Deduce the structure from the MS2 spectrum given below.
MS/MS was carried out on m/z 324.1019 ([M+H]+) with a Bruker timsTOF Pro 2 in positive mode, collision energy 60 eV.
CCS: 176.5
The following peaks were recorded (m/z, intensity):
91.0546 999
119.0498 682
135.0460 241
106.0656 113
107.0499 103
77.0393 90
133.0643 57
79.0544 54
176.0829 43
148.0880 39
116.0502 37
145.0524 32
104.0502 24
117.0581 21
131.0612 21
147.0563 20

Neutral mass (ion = [M+H]+): 324.1019 - 1.0073 = 323.0946 Da.
Taking C14H17N3O4S from the 65 candidates at 10 ppm (+2.0 ppm error, RDBE 8).
Fragment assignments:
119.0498 C8H7O+, loss of C6H11N3O3S
107.0499 C7H7O+, loss of C7H11N3O3S
91.0546 C7H7+, loss of C7H11N3O4S; benzyl/tropylium
79.0544 C6H7+, loss of C8H11N3O4S
77.0393 C6H5+, loss of C8H13N3O4S; phenyl
All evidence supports C14H17N3O4S with the connectivity o1nc(NS(=O)(=O)c2ccc3c(c2)CCO3)nc1C(C)(C)C.
